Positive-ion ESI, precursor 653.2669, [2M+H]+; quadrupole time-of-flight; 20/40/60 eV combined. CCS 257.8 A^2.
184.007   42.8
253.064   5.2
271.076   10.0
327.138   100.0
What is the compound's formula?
C15H22N2O4S
Determine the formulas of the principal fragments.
253.064 C11H13N2O3S+, 184.007 C7H6NO3S+
Please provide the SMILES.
CC(C)COC1CCN(C(=O)c2ccc(S(N)(=O)=O)cc2)C1
